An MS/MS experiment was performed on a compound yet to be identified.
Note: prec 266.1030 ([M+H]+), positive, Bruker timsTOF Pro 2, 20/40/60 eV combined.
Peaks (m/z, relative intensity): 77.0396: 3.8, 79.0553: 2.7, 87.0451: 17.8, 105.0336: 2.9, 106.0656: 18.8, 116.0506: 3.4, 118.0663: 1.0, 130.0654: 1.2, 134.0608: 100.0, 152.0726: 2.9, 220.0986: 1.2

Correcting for [M+H]+, the parent compound comes out at 266.1030 - 1.0073 = 265.0957 Da.
Note: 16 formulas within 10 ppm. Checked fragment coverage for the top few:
C13H15NO5 +2.6 ppm, 100%
C7H16N5O4P +6.5 ppm, 98%
C11H12FN5O2 -6.7 ppm, 100%
C12H16N3O2P -8.6 ppm, 100%
C13H16ClN3O -9.3 ppm, 88%
Tied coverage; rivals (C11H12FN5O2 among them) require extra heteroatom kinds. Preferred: C13H15NO5, +2.6 ppm, RDBE 7.
Explained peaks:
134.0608 C8H8NO+, loss of C5H8O4
116.0506 C8H6N+, loss of C5H10O5
106.0656 C7H8N+, loss of C6H8O5
87.0451 C4H7O2+, loss of C9H9NO3
77.0396 C6H5+, loss of C7H11NO5; phenyl
Substructure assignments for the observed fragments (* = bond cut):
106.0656 *Cc1ccccc1N*
87.0451 *C1COCCO1
77.0396 *c1ccccc1*
Record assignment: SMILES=O=C(O)Cc1ccccc1NC(=O)C1COCCO1; formula=C13H15NO5
